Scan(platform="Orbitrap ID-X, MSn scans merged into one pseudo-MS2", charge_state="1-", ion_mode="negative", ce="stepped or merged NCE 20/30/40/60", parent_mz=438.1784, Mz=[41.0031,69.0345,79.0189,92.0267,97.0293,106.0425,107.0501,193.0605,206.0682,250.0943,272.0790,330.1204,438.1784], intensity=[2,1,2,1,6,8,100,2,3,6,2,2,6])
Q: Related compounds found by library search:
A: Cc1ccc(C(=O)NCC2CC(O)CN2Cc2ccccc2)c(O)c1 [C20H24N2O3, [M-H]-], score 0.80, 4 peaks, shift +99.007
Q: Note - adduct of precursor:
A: [M-H]-
Q: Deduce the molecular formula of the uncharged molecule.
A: C22H25N5O5
Q: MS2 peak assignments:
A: 250.0943 C10H12N5O3-; 206.0682 C8H8N5O2-; 107.0501 C7H7O-; 106.0425 C7H6O-
Q: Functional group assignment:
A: alcohol; benzene ring; furan; imidazole; pyrimidine
Q: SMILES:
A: Cc1ccccc1OCC(O)Cn1c(NCc2ccco2)nc2c1c(=O)n(C)c(=O)n2C
